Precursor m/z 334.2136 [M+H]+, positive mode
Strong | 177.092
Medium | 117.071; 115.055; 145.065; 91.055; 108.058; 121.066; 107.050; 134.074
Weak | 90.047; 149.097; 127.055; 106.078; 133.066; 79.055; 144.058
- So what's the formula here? C18H27N3O3
- Are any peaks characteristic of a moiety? 121.066 = methoxybenzyl; 107.050 = hydroxybenzyl; 91.055 = benzyl/tropylium
- Note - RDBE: 7
- Give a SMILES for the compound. COc1ccc(CN2CCN(C(=O)N(C)C)CC2)cc1OC1CC1
- Which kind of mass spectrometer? Bruker timsTOF Pro 2
- Collision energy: 40 eV
- CCS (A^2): 184.0
